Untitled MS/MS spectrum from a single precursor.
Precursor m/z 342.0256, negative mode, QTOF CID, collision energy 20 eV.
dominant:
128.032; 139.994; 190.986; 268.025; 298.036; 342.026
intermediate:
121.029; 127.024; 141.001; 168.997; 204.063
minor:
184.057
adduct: [M-H]-
formula: C14H11F2NO5S
smiles: COc1ccc(S(=O)(=O)Nc2cc(F)ccc2F)cc1C(=O)O
